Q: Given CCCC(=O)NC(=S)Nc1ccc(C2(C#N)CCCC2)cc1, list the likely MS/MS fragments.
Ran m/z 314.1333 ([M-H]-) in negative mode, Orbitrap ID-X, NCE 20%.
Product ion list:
314.1324 , 15
255.1493 , 16
244.0903 , 6
210.1027 , 15
86.0605 , 100
57.9751 , 14
